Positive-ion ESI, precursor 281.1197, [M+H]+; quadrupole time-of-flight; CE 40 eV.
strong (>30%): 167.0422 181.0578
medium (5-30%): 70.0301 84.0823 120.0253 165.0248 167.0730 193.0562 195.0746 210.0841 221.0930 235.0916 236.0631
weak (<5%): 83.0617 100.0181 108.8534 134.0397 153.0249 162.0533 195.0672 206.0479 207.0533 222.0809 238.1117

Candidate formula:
C13H14F2N4O
Give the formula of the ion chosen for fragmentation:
C13H15F2N4O+
Mass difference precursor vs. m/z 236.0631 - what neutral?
C2H7N
Proposed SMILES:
N#Cc1cc(F)c(N2CCCN(C(N)=O)CC2)c(F)c1
Name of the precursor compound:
4-(4-cyano-2,6-difluorophenyl)-1,4-diazepane-1-carboxamide
